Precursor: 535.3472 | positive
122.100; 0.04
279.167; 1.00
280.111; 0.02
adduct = [2M+Na]+
formula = C13H24N2O3
precursor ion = C26H48N4NaO6+
fragments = 279.167 C13H24N2NaO3+
instrument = Bruker timsTOF Pro 2
collision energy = 40 eV
ccs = 226.7
